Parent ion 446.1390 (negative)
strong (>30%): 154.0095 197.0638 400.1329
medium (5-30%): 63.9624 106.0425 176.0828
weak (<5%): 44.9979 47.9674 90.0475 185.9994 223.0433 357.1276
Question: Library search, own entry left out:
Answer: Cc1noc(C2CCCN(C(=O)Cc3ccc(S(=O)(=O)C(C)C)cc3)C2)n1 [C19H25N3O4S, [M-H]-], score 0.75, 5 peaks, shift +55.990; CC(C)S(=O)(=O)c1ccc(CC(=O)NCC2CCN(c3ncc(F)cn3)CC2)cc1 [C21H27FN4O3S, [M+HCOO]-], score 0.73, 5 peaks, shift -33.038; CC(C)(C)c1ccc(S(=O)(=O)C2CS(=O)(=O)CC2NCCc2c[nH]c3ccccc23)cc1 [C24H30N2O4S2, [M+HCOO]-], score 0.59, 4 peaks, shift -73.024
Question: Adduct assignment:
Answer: [M+HCOO]-
Question: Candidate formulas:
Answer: C20H23N3O4S (-0.3 ppm), C21H19N7S (-3.7 ppm), C17H30ClF2NOS2 (-4.3 ppm); 71 CHNOPSFCl formulas within 5 ppm
Question: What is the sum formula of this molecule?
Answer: C20H23N3O4S
Question: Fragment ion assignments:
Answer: 400.1329 C20H22N3O4S-; 197.0638 C10H13O2S-; 154.0095 C7H6O2S-
Question: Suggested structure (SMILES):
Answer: CC(C)S(=O)(=O)c1ccc(CC(=O)NCc2ccc(-c3ccnn3C)o2)cc1
Question: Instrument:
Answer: Orbitrap ID-X, MSn scans merged into one pseudo-MS2
Question: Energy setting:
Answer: NCE 15/20/40/60 merged
